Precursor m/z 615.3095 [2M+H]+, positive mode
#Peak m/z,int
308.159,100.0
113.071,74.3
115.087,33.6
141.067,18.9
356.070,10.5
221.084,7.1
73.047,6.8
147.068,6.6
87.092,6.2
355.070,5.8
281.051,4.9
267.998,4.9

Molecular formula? C13H20F3N3O2
Can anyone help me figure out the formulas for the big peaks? 115.087 C5H11N2O+; 113.071 C5H9N2O+; 87.092 C4H11N2+
Please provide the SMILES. CN1CCN(C(=O)NC(C2CCCC2)C(F)(F)F)CC1=O
Which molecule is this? N-(1-cyclopentyl-2,2,2-trifluoroethyl)-4-methyl-3-oxopiperazine-1-carboxamide
Instrument: Bruker timsTOF Pro 2
CE: 40 eV
CCS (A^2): 231.2
